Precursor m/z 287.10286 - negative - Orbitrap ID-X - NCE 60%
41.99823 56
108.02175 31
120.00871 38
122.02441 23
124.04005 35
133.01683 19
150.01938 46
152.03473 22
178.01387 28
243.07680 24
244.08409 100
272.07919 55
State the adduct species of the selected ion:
[M-H]-
What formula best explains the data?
C15H16N2O4
Give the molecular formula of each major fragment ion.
272.07919 C14H12N2O4-; 244.08409 C13H12N2O3-; 41.99823 CNO-
Which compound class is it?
Organoheterocyclic compounds > Benzodiazepines > 1,4-benzodiazepines
Which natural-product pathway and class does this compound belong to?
Alkaloids; Anthranilic acid alkaloids; Benzodiazepine alkaloids
Functional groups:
lactam; phenol; methoxy; benzene ring
Compound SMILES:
CC=C1CC2C(=O)Nc3cc(O)c(OC)cc3C(=O)N2C1
Identity:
Oxotomaymycin
